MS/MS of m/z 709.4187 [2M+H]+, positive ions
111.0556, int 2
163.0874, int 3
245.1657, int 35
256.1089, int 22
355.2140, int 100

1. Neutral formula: C20H26N4O2
2. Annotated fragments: 355.2140 C20H27N4O2+; 256.1089 C14H14N3O2+; 245.1657 C15H21N2O+
3. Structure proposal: C(=O)(NC1CCCCC1)c1ccc(NCc2nnc(C3CC3)o2)c(C)c1
4. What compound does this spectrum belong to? N-cyclohexyl-4-{[(5-cyclopropyl-1,3,4-oxadiazol-2-yl)methyl]amino}-3-methylbenzamide
5. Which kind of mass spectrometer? Bruker timsTOF Pro 2
6. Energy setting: stepped 20/40/60 eV
7. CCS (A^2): 267.8
